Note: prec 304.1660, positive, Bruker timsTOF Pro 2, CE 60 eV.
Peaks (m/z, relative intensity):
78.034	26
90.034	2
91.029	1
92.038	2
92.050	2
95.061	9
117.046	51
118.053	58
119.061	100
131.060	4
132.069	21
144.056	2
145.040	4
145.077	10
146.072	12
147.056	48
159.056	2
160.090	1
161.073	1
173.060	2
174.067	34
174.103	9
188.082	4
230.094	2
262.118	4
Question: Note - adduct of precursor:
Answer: [M+H]+
Question: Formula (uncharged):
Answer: C16H21N3O3
Question: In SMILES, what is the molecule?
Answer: CC(C)OCC1CN(C(=O)c2ccc3nccn3c2)CCO1
